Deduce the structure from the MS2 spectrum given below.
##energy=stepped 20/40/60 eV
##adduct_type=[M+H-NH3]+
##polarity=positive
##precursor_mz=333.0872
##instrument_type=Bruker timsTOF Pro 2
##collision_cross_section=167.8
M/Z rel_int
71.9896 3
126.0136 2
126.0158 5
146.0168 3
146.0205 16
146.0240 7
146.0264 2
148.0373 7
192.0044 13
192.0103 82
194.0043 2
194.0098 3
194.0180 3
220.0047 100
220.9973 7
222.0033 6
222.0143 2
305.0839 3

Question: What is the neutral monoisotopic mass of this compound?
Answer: 349.1072
Question: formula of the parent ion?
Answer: C14H16F3N2O2S+
Question: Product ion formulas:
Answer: 220.0047 C8H5F3NOS+; 148.0373 C6H5F3N+; 146.0205 C6H3F3N+
Question: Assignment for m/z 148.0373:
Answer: C6H5F3N+
Question: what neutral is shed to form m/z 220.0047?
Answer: C6H11NO
Question: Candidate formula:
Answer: C14H18F3N3O2S
Question: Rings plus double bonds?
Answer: 6
Question: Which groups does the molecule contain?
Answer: amide; thioether; pyridine; trifluoromethyl
Question: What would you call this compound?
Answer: 3,3-dimethyl-2-(2-{[5-(trifluoromethyl)pyridin-2-yl]sulfanyl}acetamido)butanamide
Question: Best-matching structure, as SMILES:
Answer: c1nc(SCC(=O)NC(C(N)=O)C(C)(C)C)ccc1C(F)(F)F
